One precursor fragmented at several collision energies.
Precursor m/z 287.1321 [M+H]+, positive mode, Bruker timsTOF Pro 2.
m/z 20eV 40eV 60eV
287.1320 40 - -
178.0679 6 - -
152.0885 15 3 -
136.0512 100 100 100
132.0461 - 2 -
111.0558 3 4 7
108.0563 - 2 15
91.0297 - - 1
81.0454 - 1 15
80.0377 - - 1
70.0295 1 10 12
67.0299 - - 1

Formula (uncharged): C12H16F2N4O2. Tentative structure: Cc1nnccc1NC(=O)N1CCOCC1CC(F)F.
